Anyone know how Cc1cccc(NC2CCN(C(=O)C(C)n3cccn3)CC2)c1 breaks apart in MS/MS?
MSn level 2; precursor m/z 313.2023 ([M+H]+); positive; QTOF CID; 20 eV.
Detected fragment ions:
- strong [above 30% of base peak]: 206.1293 [C11H16N3O+]	313.2027 [C18H25N4O+]
- medium [5-30%]: 84.0808 [C5H10N+]	95.0608 [C5H7N2+]	152.0823 [C7H10N3O+]	230.1295
- weak [below 5%]: 82.0651 [C5H8N+]	108.0811 [C7H10N+]	110.0968 [C7H12N+]	138.0918 [C8H12NO+]	194.1295 [C10H16N3O+]	245.1642 [C15H21N2O+]	295.1920 [C18H23N4+]
Ion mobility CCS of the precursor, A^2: 173.1
